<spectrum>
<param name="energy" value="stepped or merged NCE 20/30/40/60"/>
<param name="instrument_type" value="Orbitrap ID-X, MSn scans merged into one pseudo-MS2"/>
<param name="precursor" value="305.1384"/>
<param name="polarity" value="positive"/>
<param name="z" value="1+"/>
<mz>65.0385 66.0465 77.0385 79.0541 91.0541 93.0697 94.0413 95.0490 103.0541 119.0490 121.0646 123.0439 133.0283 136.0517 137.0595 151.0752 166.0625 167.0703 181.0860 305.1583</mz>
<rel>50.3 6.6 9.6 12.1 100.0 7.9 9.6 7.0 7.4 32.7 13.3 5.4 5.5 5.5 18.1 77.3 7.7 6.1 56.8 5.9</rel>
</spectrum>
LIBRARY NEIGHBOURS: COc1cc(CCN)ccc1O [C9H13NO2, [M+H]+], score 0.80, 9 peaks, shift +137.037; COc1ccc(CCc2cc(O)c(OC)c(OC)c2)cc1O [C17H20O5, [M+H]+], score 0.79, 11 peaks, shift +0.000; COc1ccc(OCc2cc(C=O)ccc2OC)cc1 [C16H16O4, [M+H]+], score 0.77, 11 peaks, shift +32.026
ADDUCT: [M+H]+
NEUTRAL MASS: 304.1311
CANDIDATE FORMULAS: C17H20O5 (+0.2 ppm), C18H24S2 (-2.7 ppm), C12H20F4O4 (+4.4 ppm); 19 CHNOPSFCl formulas within 5 ppm
FORMULA: C17H20O5
PRECURSOR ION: C17H21O5+
FRAGMENTS: 181.0860 C10H13O3+, 151.0752 C9H11O2+, 91.0541 C7H7+
CLASS: Stilbenes
NP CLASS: Shikimates and Phenylpropanoids; Stilbenoids; Monomeric stilbenes
GROUPS: phenol, methoxy, benzene ring
SMILES: COc1cc(CCc2cc(OC)c(O)c(OC)c2)ccc1O
NAME: Dendrophenol
MAIN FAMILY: Orchidaceae
